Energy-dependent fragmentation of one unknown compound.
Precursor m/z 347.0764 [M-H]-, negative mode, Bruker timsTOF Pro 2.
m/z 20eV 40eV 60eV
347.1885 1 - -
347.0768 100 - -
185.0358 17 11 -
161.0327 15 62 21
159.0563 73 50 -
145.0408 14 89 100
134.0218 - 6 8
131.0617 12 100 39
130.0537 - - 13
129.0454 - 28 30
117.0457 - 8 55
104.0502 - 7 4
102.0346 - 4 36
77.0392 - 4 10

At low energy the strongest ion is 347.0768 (C16H10F3N4O2-), but at high energy 145.0408 (C8H5N2O-) outgrows it.
Top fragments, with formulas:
185.0358 C10H5N2O2-, 161.0327 C6H4F3N2-, 159.0563 C9H7N2O-, 145.0408 C8H5N2O-, 131.0617 C8H7N2-, 130.0537 C8H6N2-, 129.0454 C8H5N2-, 117.0457 C7H5N2-
Formula:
C16H11F3N4O2
Structure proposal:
O=C(Cn1c(=O)cnc2ccccc21)Nc1cc(C(F)(F)F)ccn1
